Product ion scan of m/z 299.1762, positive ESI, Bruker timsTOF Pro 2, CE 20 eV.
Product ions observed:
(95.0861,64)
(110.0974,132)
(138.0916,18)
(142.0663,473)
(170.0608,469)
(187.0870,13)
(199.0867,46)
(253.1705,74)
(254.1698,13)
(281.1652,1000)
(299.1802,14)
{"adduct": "[M+H]+", "neutral_mass": "298.1681", "formula": "C18H22N2O2", "groups": "amide; alcohol; nitrile; benzene ring", "smiles": "C1CC(C)(O)CCCN1C(=O)C1(c2ccc(C#N)cc2)CC1"}
